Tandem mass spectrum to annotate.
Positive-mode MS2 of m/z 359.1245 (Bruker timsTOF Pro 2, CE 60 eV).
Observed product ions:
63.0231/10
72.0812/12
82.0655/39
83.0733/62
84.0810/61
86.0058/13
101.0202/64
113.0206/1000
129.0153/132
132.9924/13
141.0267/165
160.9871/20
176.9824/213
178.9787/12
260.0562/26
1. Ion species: [M+H]+
2. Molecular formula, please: C16H20F2N2O3S
3. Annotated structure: O=C(C1CCCCN1S(=O)(=O)c1cc(F)ccc1F)N1CCCC1
